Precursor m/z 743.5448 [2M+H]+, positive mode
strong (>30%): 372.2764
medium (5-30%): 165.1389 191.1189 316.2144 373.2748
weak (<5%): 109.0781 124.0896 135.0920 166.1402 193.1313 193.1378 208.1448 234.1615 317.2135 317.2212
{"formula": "C21H33N5O", "smiles": "Cc1c(C(C)NCc2ccc(N3CCOC(C)C3)nc2)cnn1C(C)(C)C", "instrument": "Bruker timsTOF Pro 2", "collision_energy": "40 eV", "ccs": "274.8"}
